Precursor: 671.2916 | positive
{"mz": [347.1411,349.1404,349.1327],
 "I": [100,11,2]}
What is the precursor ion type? [2M+Na]+
Give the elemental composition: C16H24N2O3S
Which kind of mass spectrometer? Bruker timsTOF Pro 2
Which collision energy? 20 eV
CCS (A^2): 248.7
